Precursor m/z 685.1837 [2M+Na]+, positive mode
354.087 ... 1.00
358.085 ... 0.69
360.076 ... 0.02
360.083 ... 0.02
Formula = C16H14FN3O4
Rdbe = 11
Instrument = Bruker timsTOF Pro 2
Collision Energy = 20 eV
Ccs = 250.1
